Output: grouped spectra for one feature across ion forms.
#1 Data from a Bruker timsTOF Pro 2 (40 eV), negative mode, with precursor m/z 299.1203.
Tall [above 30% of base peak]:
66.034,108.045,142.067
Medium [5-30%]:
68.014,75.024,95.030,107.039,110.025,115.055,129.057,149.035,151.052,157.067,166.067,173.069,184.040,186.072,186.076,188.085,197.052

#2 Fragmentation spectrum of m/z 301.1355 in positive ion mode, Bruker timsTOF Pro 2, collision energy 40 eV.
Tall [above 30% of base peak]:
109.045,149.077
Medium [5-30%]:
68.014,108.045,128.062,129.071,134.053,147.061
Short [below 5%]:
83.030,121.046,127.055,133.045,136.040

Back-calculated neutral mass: 300.1276 from 299.1203 as [M-H]-; 300.1282 from 301.1355 as [M+H]+.
Candidate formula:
C17H17FN2O2
Peak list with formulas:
from the [M+H]+ precursor, 149.077 C10H10F+, 147.061 C10H8F+, 134.053 C9H7F+, 128.062 C10H8+, 109.045 C7H6F+
Report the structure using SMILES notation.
O=C(NC1CC(c2ccccc2F)C1)c1conc1C1CC1
